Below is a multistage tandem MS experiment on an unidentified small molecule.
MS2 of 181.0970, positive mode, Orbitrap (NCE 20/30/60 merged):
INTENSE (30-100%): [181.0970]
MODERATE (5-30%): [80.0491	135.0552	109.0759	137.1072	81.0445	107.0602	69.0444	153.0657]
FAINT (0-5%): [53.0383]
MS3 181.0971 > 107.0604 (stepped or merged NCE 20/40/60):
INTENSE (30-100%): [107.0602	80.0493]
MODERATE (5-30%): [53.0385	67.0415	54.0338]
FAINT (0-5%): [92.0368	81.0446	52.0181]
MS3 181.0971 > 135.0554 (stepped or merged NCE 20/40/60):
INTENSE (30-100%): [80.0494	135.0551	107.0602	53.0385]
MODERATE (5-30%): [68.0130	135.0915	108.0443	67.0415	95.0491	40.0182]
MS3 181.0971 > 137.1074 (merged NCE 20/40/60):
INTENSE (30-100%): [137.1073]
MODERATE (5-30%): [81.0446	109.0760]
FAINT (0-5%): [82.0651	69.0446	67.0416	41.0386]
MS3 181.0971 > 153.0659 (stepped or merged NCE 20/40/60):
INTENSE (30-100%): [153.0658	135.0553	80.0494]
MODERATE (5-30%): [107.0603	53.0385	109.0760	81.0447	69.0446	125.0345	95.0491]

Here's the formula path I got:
C9H13N2O2+ -(C3H6O2)-> C6H7N2+
C9H13N2O2+ -(C2H6O)-> C7H7N2O+
C9H13N2O2+ -(CO2)-> C8H13N2+
C9H13N2O2+ -(C2H4)-> C7H9N2O2+
Question: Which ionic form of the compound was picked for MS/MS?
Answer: [M+H]+
Question: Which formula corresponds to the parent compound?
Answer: C9H12N2O2
Question: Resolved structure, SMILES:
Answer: O=C(O)c1cnn(CC)c1C1CC1
